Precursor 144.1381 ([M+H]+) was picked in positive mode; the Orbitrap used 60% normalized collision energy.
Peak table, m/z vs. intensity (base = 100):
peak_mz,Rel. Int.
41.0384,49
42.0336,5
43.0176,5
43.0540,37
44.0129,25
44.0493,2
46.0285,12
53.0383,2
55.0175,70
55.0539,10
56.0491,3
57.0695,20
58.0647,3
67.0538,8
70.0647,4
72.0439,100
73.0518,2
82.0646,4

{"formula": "C8H17NO", "smiles": "C(CCC)(CCC)C(N)=O", "name": "Valpromide"}
